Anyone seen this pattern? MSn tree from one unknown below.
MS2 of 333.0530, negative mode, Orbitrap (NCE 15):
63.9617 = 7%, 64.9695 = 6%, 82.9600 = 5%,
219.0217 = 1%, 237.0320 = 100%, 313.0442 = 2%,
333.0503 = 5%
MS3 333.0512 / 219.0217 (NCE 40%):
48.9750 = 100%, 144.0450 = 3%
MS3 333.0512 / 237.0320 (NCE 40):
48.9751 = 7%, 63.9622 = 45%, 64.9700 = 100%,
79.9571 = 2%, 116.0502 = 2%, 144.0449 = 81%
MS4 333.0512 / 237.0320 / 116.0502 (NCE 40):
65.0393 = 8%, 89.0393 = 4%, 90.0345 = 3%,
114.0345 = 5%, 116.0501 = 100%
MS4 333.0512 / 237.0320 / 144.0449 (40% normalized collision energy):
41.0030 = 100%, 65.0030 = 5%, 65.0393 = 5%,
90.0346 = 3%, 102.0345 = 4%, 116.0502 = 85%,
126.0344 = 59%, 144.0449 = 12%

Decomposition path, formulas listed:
C13H12F3N2O3S-, minus C5H4O2 gives C8H8F3N2OS-, minus F3H2NOS gives C8H6N-
{"adduct": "[M-H]-", "formula": "C13H13F3N2O3S", "smiles": "S(=O)(=O)(CCC(F)(F)F)NCc1cncc(-c2ccco2)c1"}
